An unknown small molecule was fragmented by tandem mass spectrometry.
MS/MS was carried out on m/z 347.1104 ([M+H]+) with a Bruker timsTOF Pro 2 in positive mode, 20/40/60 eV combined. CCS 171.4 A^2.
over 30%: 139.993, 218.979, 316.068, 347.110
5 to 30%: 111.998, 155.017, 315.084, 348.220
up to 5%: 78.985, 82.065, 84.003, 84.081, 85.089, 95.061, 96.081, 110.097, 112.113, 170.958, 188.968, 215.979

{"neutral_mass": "346.1021", "formula": "C14H22N2O4S2", "smiles": "CNCC1CCN(S(=O)(=O)c2c(C)csc2C(=O)OC)CC1"}
